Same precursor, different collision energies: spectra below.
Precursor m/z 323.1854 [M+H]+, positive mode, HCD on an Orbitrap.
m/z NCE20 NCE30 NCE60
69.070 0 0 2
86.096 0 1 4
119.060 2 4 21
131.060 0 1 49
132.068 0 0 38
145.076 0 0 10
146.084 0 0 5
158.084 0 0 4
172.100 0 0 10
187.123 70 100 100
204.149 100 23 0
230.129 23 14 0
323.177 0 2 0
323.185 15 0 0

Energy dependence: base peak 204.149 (C12H18N3+) at low CE -> 187.123 (C12H15N2+) at high CE.
{"formula": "C19H22N4O", "smiles": "CCC(C)C(NC(=O)Nc1ccccc1)c1nc2ccccc2[nH]1"}
